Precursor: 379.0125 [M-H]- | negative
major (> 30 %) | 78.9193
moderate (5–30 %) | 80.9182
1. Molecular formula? C16H17BrN2O2S
2. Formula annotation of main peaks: 78.9193 Br-
3. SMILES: Cc1ncc(CN2CC(C(=O)O)C(c3ccc(Br)cc3)C2)s1
4. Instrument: Bruker timsTOF Pro 2
5. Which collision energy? 60 eV
6. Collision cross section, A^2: 188.8
